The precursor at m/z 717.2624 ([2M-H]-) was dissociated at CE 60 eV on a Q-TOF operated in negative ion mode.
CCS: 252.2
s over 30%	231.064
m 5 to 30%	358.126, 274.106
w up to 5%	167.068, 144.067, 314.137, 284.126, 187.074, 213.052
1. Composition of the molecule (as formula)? C17H20F3NO4
2. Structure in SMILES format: CC(Cc1cccc(C(F)(F)F)c1)C(=O)N1CCOC(CC(=O)O)C1
